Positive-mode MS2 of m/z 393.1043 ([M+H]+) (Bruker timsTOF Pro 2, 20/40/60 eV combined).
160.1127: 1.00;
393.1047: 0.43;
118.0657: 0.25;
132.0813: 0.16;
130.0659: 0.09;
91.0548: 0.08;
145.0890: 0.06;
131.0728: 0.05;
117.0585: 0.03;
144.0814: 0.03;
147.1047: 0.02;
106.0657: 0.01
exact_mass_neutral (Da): 392.0961. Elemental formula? C19H21ClN2O3S. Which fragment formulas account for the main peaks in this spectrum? 160.1127 C11H14N+, 132.0813 C9H10N+, 118.0657 C8H8N+. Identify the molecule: N-(2-chloro-5-methanesulfonylphenyl)-2-(2-methyl-1,2,3,4-tetrahydroquinolin-1-yl)acetamide. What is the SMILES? CC1CCc2ccccc2N1CC(=O)Nc1cc(S(C)(=O)=O)ccc1Cl.
